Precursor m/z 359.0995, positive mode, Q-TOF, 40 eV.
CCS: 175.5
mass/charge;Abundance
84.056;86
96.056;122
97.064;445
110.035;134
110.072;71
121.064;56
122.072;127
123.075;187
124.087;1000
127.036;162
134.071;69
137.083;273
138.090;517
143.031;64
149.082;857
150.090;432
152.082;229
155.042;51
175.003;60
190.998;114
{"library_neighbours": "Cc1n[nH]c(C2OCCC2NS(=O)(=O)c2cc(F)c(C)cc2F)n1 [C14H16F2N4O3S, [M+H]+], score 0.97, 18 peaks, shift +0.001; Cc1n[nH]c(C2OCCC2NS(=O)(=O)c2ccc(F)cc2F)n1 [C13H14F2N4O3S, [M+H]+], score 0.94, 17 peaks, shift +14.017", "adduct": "[M+H]+", "formula": "C14H16F2N4O3S", "groups": "sulfonamide, benzene ring, aryl fluoride", "smiles": "Cc1n[nH]c(C2OCCC2NS(=O)(=O)c2ccc(C)c(F)c2F)n1"}
